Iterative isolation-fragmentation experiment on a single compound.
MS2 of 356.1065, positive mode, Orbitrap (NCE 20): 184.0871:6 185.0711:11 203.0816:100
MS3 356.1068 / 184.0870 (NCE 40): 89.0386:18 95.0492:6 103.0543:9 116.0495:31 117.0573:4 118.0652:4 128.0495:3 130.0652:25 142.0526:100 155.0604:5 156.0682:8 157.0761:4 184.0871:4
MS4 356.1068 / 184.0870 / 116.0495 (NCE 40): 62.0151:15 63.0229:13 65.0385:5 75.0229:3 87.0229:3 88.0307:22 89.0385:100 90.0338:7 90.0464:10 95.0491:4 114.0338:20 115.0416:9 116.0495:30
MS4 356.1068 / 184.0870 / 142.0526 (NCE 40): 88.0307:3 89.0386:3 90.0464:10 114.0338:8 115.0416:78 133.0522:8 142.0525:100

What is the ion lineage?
C18H18N3O3S+, minus C7H8O3S gives C11H10N3+, minus C2H4N gives C9H6N2+
ADDUCT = [M+H]+
FORMULA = C18H17N3O3S
SMILES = Cc1ccc(S(=O)(=O)NC(=O)c2cc(C)n(-c3ccccc3)n2)cc1
